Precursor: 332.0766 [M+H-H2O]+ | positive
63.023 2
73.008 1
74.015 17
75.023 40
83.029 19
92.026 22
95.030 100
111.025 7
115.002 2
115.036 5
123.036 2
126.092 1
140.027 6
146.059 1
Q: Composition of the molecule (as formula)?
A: C14H17F2NO5S
Q: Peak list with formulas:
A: 95.030 C6H4F+; 92.026 C6H4O+; 75.023 C6H3+
Q: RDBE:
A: 6
Q: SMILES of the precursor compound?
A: O=C(O)C1CCCC(NS(=O)(=O)c2ccccc2OC(F)F)C1
Q: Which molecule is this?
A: rac-(1R,3S)-3-[2-(difluoromethoxy)benzenesulfonamido]cyclohexane-1-carboxylic acid
Q: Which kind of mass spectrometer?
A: Bruker timsTOF Pro 2
Q: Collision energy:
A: 60 eV
Q: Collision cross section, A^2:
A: 162.8
